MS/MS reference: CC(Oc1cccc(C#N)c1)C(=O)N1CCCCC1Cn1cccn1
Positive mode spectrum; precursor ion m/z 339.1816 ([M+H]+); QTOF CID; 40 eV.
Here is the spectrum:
82.066 113 C5H8N+
96.082 29 C6H10N+
97.089 283 C6H11N+
98.097 119 C6H12N+
110.097 173 C7H12N+
125.121 227 C8H15N+
138.092 32 C8H12NO+
152.108 140 C9H14NO+
153.115 999
271.146 36 C16H19N2O2+
